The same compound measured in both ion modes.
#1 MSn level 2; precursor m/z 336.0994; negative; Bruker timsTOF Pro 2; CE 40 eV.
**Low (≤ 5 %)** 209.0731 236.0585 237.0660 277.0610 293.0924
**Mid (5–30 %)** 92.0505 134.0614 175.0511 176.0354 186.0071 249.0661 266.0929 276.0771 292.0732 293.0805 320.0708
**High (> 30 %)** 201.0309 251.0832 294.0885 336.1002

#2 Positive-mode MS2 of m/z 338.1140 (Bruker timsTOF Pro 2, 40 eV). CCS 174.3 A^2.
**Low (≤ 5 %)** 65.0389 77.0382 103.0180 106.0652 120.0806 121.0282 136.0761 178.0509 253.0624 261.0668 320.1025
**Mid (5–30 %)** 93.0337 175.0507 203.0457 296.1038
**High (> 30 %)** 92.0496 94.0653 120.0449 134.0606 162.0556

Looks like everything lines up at 337.1067 from 336.0994 as [M-H]-; 337.1067 from 338.1140 as [M+H]+ neutral.
1. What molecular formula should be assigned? C18H15N3O4
2. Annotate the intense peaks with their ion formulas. from the [M-H]- precursor, 294.0885 C16H12N3O3-, 251.0832 C15H11N2O2-, 201.0309 C10H5N2O3-, 175.0511 C9H7N2O2-, 134.0614 C8H8NO-
3. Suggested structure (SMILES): CC(=O)Nc1cccc(C(=O)Nc2ccc3c(c2)C(=O)N(C)C3=O)c1
